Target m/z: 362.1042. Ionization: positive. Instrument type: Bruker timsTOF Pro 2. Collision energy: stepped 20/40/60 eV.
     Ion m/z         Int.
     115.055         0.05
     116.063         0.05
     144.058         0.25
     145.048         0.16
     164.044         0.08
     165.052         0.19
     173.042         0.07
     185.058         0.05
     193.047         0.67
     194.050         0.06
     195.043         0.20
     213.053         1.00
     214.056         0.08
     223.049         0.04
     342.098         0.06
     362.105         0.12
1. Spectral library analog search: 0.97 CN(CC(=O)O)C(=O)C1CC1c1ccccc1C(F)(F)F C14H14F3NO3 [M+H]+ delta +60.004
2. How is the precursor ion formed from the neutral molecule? [M+H]+
3. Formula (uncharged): C16H18F3NO3S
4. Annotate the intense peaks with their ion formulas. 342.098 C16H18F2NO3S+, 213.053 C11H8F3O+, 195.043 C11H6F3+, 185.058 C10H8F3+, 116.063 C9H8+
5. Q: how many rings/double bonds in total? 7
6. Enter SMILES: O=C(NC1CCS(=O)(=O)CC1)C1CC1c1ccccc1C(F)(F)F
